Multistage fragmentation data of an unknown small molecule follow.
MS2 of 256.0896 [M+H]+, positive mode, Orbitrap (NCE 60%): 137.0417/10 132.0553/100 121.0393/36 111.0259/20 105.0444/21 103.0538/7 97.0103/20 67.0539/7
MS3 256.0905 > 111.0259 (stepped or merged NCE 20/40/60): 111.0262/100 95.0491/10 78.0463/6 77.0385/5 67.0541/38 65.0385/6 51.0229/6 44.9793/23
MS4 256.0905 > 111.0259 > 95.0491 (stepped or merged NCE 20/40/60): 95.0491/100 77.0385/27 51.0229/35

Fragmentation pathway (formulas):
C14H14N3S+ -(C8H7N3)-> C6H7S+
Q: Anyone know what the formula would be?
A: C14H13N3S
Q: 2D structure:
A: C1CN(c2ccc(C#N)cn2)C(C)c2ccsc21
Q: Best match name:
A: 6-{4-methyl-4H,5H,6H,7H-thieno[3,2-c]pyridin-5-yl}pyridine-3-carbonitrile
